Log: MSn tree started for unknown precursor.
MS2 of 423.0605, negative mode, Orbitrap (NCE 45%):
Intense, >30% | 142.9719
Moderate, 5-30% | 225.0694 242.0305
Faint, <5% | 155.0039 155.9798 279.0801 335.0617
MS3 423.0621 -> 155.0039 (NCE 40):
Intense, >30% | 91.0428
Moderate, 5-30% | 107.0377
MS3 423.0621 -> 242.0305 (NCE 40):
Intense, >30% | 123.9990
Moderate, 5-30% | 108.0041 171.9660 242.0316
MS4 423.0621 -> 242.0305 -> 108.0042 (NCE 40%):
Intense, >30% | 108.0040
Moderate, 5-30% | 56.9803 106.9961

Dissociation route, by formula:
C19H20ClN2O3S2- -(C13H15ClNOS)-> C6H5NO2S-
Question: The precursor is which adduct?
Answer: [M-H]-
Question: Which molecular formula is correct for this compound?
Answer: C19H21ClN2O3S2
Question: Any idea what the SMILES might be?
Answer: CC(Sc1ccc(Cl)cc1)C(=O)Nc1ccc(S(=O)(=O)N2CCCC2)cc1
